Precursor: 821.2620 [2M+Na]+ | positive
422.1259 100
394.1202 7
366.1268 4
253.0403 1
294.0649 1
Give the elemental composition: C19H21N5O3S
Instrument: Bruker timsTOF Pro 2
CE: 40 eV
Collision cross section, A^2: 271.9
